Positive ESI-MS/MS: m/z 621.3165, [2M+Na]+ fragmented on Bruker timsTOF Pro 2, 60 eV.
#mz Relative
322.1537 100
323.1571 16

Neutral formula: C17H21N3O2
What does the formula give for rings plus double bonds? 9
